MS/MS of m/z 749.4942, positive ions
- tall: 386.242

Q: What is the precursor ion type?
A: [2M+Na]+
Q: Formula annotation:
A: C20H33N3O3
Q: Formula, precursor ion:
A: C40H66N6NaO6+
Q: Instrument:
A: Bruker timsTOF Pro 2
Q: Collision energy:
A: 40 eV
Q: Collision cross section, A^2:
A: 282.4
